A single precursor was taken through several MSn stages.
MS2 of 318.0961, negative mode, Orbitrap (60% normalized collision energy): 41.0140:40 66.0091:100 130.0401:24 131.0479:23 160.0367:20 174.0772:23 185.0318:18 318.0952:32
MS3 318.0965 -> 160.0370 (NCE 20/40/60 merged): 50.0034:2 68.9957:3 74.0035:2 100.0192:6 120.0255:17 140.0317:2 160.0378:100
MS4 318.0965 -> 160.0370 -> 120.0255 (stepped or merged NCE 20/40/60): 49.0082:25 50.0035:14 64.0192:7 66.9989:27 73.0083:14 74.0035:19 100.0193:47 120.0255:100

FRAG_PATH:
C15H11F3N5- -(C8H6N4)-> C7H5F3N- -(F2H2)-> C7H3FN-
PRECURSOR_TYPE: [M-H]-. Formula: C15H12F3N5. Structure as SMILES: n12ncnc1nc1c(c2Nc2cccc(C(F)(F)F)c2)CCC1.
